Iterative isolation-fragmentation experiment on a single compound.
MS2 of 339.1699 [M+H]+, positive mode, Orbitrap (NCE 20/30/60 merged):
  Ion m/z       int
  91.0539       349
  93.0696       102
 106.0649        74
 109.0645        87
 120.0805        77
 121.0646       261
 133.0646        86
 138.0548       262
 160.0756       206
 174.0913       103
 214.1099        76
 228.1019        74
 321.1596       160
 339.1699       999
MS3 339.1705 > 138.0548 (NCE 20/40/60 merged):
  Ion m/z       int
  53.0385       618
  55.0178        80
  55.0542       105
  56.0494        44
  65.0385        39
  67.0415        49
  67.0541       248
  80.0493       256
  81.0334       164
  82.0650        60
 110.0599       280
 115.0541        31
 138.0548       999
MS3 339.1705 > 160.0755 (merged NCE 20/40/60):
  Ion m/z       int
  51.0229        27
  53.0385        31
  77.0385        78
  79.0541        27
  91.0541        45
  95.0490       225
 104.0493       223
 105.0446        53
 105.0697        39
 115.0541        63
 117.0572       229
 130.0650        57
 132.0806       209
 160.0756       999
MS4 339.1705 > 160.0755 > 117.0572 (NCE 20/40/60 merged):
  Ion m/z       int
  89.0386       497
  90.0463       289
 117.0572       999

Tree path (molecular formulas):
C20H23N2O3+ -(C13H15NO)-> C7H8NO2+
C20H23N2O3+ -(C10H13NO2)-> C10H10NO+ -(C2H3O)-> C8H7N+
{"formula": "C20H22N2O3", "smiles": "Cc1ccccc1OCC(=O)NCC1CC(=O)N(c2ccccc2)C1"}
